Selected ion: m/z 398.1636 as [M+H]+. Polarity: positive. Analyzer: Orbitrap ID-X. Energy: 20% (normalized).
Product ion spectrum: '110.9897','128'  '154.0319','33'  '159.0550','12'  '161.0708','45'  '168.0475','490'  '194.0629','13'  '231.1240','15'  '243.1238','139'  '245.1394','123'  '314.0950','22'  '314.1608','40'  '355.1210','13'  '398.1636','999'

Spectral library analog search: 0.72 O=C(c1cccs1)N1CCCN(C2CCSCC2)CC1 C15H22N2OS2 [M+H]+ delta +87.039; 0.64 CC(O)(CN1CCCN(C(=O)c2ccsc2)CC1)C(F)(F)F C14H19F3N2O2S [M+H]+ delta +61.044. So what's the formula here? C20H23N5O2S. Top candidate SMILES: CCCc1noc(-c2cccnc2N2CCCN(C(=O)c3cccs3)CC2)n1. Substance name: 1-[3-(3-PROPYL-1,2,4-OXADIAZOL-5-YL)PYRIDIN-2-YL]-4-(THIOPHENE-2-CARBONYL)-1,4-DIAZEPANE.
